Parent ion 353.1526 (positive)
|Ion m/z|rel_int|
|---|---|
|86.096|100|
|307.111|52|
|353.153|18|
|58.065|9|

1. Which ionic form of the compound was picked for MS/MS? [M+H]+
2. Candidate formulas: C17H24N2O4S (-1.0 ppm), C18H17FN6O (+1.5 ppm), C9H24Cl2F2N8 (-4.5 ppm); 37 CHNOPSFCl formulas within 5 ppm
3. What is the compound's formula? C17H24N2O4S
4. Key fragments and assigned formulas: 307.111 C15H19N2O3S+, 86.096 C5H12N+, 58.065 C3H8N+
5. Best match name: ethyl 2-{[(diethylamino)acetyl]amino}-7-oxo-4,5,6,7-tetrahydro-1-benzothiophene-3-carboxylate
6. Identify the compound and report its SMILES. CCOC(=O)c1c(NC(=O)CN(CC)CC)sc2c1CCCC2=O
7. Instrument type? Orbitrap ID-X
8. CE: NCE 20/30/60 merged
